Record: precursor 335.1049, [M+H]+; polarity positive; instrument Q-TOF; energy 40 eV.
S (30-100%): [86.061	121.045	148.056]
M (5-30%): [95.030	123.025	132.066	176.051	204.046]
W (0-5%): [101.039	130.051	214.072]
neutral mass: 334.0965
precursor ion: C16H16FN2O5+
fragments: 204.046 C11H7FNO2+, 176.051 C10H7FNO+, 148.056 C9H7FN+, 132.066 C5H10NO3+, 130.051 C5H8NO3+, 95.030 C6H4F+, 86.061 C4H8NO+
formula: C16H15FN2O5
rdbe: 10
smiles: O=C(O)C1CN(C(=O)Cc2coc(-c3ccc(F)cc3)n2)CCO1
name: 4-{2-[2-(4-fluorophenyl)-1,3-oxazol-4-yl]acetyl}morpholine-2-carboxylic acid
